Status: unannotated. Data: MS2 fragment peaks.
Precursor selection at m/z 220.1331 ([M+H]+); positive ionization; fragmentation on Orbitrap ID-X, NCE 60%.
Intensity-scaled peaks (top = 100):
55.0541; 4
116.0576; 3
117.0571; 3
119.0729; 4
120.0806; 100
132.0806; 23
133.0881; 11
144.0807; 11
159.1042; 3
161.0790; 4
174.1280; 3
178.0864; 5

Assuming [M+H]+, what neutral mass results? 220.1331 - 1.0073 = 219.1258 Da.
Within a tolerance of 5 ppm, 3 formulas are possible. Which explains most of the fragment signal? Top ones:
C13H17NO2 -0.5 ppm, 96%
C8H18ClN5 +3.4 ppm, 2%
C6H17N7S -3.6 ppm, 5%
In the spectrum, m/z 120.0806 is attributed to C8H10N+ from C13H17NO2, which C6H17N7S cannot reproduce.
Most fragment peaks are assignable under C13H17NO2, so it is kept (-0.5 ppm, RDBE 6).
Fragment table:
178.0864 C10H12NO2+, loss of C3H6
144.0807 C10H10N+, loss of C3H8O2
133.0881 C9H11N+, loss of C4H7O2
132.0806 C9H10N+, loss of C4H8O2
120.0806 C8H10N+, loss of C5H8O2
119.0729 C8H9N+, loss of C5H9O2
55.0541 C4H7+, loss of C9H11NO2
Parts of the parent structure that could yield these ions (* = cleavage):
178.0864 *CNc1ccc(C(C)C(=O)O)cc1
144.0807 *c1ccc(NCC(=C)C)cc1
133.0881 *CNc1ccc(C(*)C)cc1
120.0806 *Nc1ccc(C(*)C)cc1
Confirmed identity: alminoprofen, C13H17NO2, C=C(C)CNc1ccc(C(C)C(=O)O)cc1
